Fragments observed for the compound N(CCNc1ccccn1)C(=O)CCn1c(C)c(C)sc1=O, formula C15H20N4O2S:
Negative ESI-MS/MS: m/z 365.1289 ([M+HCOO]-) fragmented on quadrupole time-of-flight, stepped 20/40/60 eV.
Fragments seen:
128.017 (100, C5H6NOS-), 319.124 (26, C15H19N4O2S-)
